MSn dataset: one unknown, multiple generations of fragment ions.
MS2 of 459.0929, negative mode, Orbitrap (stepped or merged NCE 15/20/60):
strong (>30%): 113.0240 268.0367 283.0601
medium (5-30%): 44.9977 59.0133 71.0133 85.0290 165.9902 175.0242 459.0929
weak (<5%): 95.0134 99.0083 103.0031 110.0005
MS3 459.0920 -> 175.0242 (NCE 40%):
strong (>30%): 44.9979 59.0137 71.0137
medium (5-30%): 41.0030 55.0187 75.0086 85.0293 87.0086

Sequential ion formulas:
C22H19O11- -(C16H12O5)-> C6H7O6-
1. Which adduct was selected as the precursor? [M-H]-
2. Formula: C22H20O11
3. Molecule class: Flavonoids / Flavonoid glycosides
4. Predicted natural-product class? Shikimates and Phenylpropanoids / Flavonoids
5. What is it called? oroxylin A glucuronide
6. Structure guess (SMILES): COc1c(OC2OC(C(=O)O)C(O)C(O)C2O)cc2oc(-c3ccccc3)cc(=O)c2c1O
7. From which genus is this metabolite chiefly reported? Scutellaria
